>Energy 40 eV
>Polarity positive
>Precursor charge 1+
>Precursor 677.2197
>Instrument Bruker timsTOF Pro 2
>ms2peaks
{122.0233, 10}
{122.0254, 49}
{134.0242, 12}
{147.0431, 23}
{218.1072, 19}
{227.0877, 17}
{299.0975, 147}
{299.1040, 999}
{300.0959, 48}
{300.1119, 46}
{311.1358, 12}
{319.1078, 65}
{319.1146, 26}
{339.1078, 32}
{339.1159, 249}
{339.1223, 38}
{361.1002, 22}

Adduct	[2M+H]+
Formula	C16H16F2N2O4
Smiles	COc1cc(CCNC(=O)c2ccc(=O)[nH]c2)ccc1OC(F)F
